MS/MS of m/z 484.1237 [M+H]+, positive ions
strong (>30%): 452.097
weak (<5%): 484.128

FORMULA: C24H26BrN3O3
PRECURSOR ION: C24H27BrN3O3+
FRAGMENTS: 452.097 C23H23BrN3O2+
NEUTRAL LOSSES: CH4O (methanol) to 452.097
RDBE: 13
CLASS: Quinolines and derivatives / Indoloquinolines
SMILES: COC12CC(COC(=O)c3cncc(Br)c3)CN(C)C1Cc1cn(C)c3cccc2c13
NAME: nicergoline
INSTRUMENT: Orbitrap ID-X
COLLISION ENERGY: 15% (normalized)
